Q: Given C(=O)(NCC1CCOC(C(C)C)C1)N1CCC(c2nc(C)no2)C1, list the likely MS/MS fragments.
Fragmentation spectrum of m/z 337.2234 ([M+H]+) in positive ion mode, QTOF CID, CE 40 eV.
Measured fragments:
69.033  3.7; 70.065  14.3; 81.033  3.7; 81.070  11.3; 95.085  3.9; 97.076  8.4; 98.060  22.4; 123.117  3.8; 125.071  56.2; 137.072  5.2; 154.098  100.0; 180.077  48.1
Ion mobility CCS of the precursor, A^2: 182.5
